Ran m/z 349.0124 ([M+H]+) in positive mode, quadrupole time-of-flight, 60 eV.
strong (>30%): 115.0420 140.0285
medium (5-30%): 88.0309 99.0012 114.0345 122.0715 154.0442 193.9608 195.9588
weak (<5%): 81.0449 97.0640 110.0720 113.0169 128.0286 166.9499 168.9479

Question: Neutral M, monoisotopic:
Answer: 348.0044
Question: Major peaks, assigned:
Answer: 193.9608 C8H5BrN+, 140.0285 C5H6N3S+, 115.0420 C8H5N+, 114.0345 C8H4N+, 99.0012 C3H3N2S+
Question: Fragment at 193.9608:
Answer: C8H5BrN+
Question: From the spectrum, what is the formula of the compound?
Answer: C14H13BrN4S
Question: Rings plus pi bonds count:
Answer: 10
Question: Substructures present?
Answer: nitrile; thioether; benzene ring; aryl bromide
Question: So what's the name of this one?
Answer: 3-bromo-4-({[5-methyl-4-(prop-2-en-1-yl)-4H-1,2,4-triazol-3-yl]sulfanyl}methyl)benzonitrile
Question: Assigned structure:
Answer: C=CCn1c(C)nnc1SCc1ccc(C#N)cc1Br
